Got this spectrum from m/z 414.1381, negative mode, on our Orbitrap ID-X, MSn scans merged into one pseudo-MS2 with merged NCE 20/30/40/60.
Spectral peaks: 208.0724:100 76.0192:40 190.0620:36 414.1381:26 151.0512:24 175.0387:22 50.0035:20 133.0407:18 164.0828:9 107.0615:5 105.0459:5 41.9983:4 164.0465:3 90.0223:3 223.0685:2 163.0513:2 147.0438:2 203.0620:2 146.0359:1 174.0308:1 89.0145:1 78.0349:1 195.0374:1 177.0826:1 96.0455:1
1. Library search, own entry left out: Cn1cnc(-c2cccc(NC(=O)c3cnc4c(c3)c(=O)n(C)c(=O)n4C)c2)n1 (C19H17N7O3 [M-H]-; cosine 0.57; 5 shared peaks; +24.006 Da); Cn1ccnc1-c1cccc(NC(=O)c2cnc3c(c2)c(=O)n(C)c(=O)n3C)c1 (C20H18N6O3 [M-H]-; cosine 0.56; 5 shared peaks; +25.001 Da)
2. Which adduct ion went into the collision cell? [M-H]-
3. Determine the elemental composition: C20H19F2N5O3
4. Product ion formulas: 190.0620 C9H8N3O2-; 175.0387 C8H5N3O2-; 164.0828 C8H10N3O-; 50.0035 C3N-; 41.9983 CNO-
5. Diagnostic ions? 41.9983 = cyanate
6. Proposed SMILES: Cn1c(=O)c2cc(C(=O)NC3CCN(c4ccc(F)cc4F)C3)cnc2n(C)c1=O
